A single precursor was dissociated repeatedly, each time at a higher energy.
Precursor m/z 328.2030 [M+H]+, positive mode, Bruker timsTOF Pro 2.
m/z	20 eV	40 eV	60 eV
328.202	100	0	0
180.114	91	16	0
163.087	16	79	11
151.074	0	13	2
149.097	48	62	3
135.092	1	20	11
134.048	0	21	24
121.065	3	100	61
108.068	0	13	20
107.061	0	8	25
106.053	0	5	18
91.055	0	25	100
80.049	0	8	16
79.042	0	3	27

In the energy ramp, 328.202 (C19H26N3O2+) starts as the base peak and 91.055 (C7H7+) ends as it.
fragments	180.114 C9H14N3O+; 163.087 C9H11N2O+; 149.097 C10H13O+; 135.092 C8H11N2+; 134.048 C7H6N2O+; 108.068 C6H8N2+; 107.061 C6H7N2+; 106.053 C6H6N2+
formula	C19H25N3O2
smiles	CCC(NC(=O)NC(C)(C)c1ccccc1OC)c1ccncc1
